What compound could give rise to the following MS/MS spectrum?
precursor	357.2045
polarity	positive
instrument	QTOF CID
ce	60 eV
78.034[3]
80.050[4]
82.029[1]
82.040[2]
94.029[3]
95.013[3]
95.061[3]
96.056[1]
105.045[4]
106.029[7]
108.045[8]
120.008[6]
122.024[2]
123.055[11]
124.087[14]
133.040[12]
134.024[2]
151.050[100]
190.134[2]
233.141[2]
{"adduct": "[M+H]+", "formula": "C18H24N6O2", "smiles": "Cn1cc(C(N)=O)cc1C(=O)N1CCCCC1c1nnc2n1CCCC2"}
